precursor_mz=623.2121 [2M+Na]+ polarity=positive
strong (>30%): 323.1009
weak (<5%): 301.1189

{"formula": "C16H16N2O4", "fragments": "323.1009 C16H16N2NaO4+", "instrument": "Bruker timsTOF Pro 2", "collision_energy": "20 eV", "ccs": "235.4"}
